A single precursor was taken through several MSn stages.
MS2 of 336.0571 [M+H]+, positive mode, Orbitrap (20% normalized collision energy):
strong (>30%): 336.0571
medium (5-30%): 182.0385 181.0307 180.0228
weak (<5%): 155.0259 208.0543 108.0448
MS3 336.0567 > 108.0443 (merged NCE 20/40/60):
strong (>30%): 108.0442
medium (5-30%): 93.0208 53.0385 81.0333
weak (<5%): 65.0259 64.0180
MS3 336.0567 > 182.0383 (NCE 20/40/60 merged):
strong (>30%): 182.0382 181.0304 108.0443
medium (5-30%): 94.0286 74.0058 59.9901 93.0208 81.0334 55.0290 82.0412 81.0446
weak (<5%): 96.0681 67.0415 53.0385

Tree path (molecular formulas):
C15H15ClN3O2S+ -(C8H7ClO)-> C7H8N3OS+
Formula: C15H14ClN3O2S
Smiles: Cn1c(SCCOc2ccc(Cl)cc2)nnc1-c1ccco1
